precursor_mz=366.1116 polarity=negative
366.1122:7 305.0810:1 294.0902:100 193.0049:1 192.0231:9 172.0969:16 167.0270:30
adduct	[M-H]-
neutral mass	367.1187
candidate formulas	C18H22ClNO5 (+0.6 ppm), C15H24F2NO3PS (+1.7 ppm), C12H22F5N3S2 (+3.7 ppm), C10H23ClFN3O8 (+8.5 ppm), C13H26N3O3PS2 (+9.7 ppm); 100 CHNOPSFCl formulas within 10 ppm
formula	C18H22ClNO5
fragments	294.0902 C15H17ClNO3-, 172.0969 C8H14NO3-, 167.0270 C9H8ClO-
groups	carboxylic acid, amide, benzene ring, aryl chloride
smiles	c1cc(Cl)cc2c1OCC(C(=O)N(CCC(=O)O)C1CCOCC1)C2
instrument	Bruker timsTOF Pro 2
collision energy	stepped 20/40/60 eV
ccs	199.4
